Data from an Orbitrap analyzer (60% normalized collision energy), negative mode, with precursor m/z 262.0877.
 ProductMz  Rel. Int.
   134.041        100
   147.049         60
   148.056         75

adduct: [M-H]-
formula: C14H14FNO3
precursor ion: C14H13FNO3-
smiles: O=C1C(=CC(=O)O)c2cccc(F)c2N1CC(C)C
